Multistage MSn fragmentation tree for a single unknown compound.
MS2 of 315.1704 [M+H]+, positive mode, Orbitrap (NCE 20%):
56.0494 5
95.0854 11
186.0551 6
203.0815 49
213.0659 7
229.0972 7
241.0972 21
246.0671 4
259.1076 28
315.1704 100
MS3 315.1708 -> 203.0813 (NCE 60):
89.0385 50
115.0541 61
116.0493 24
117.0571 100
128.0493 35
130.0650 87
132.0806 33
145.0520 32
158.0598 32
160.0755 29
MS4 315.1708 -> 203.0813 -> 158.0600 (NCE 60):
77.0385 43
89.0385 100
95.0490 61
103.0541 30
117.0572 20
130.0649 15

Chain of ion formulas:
C18H23N2O3+ -(C7H12O)-> C11H11N2O2+ -(CH3NO)-> C10H8NO+
Formula	C18H22N2O3
Smiles	Cn1c(=O)cc(C(=O)NC2CCOC(C)(C)C2)c2ccccc21
